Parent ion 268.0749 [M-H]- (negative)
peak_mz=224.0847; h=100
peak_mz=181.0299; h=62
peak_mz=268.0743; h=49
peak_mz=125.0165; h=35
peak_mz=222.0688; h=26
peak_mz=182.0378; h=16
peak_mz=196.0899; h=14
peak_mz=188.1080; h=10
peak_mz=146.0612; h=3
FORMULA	C13H16ClNO3
FRAGMENTS	224.0847 C12H15ClNO-; 222.0688 C12H13ClNO-; 196.0899 C11H15ClN-; 182.0378 C9H9ClNO-; 125.0165 C7H6Cl-
RDBE	6
SMILES	Cc1c(Cl)cccc1C(=O)N(CC(=O)O)C(C)C
INSTRUMENT	Bruker timsTOF Pro 2
COLLISION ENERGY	stepped 20/40/60 eV
CCS	162.5
